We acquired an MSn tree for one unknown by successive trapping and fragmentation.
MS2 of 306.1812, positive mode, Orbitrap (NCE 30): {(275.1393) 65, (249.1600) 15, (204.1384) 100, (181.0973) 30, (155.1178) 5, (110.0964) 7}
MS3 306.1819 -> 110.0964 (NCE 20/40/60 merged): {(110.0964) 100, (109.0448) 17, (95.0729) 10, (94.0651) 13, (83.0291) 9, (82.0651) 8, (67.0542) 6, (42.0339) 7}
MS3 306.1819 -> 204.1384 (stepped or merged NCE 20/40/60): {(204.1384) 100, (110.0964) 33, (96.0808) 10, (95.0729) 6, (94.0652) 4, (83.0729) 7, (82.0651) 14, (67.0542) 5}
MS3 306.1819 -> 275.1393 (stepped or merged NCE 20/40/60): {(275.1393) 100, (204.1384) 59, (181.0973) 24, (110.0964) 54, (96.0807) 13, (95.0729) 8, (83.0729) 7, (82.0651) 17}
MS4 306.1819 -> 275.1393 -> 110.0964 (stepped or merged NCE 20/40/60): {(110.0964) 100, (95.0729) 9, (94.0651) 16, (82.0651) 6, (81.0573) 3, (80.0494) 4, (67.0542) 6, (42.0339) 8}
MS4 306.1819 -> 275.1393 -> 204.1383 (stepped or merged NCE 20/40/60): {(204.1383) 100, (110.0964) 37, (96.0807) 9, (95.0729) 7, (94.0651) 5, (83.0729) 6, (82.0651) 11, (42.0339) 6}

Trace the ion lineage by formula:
C16H24N3O3+ -(C9H12N2O3)-> C7H12N+
C16H24N3O3+ -(C3H6N2O2)-> C13H18NO+
C16H24N3O3+ -(CH5N)-> C15H19N2O3+ -(C8H7NO3)-> C7H12N+
C16H24N3O3+ -(CH5N)-> C15H19N2O3+ -(C2HNO2)-> C13H18NO+
ADDUCT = [M+H]+
FORMULA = C16H23N3O3
SMILES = CNC(=O)NC(=O)CN1CCC(COc2ccccc2)CC1
